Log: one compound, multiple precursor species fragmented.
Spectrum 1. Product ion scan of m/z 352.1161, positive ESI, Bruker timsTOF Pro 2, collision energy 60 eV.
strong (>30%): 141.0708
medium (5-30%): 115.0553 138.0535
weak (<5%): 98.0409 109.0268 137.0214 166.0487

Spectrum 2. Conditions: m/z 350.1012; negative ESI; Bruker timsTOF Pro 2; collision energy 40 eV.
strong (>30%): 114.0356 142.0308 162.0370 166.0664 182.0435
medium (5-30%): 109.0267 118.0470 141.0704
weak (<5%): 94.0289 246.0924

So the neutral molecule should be 351.1088 from 352.1161 as [M+H]+; 351.1085 from 350.1012 as [M-H]-.
Chemical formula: C18H16F3NO3. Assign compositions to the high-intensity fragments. from the [M+H]+ precursor, 138.0535 C5H7F3N+. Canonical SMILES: O=C(O)C1CN(C(=O)Cc2ccc3ccccc3c2)CC1C(F)(F)F. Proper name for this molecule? (3S,4S)-1-[2-(naphthalen-2-yl)acetyl]-4-(trifluoromethyl)pyrrolidine-3-carboxylic acid.
